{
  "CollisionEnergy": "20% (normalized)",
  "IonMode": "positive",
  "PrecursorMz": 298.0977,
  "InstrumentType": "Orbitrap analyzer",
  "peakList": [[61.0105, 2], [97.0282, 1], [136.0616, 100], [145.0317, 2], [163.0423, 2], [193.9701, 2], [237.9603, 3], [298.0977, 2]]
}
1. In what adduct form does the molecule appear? [M+H]+
2. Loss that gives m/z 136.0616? C6H10O3S
3. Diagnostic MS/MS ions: 136.0616 = protonated adenine
4. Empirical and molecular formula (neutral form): C11H15N5O3S
5. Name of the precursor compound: Methylthioadenosine
6. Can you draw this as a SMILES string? n1cnc2c(ncn2C2OC(CSC)C(O)C2O)c1N
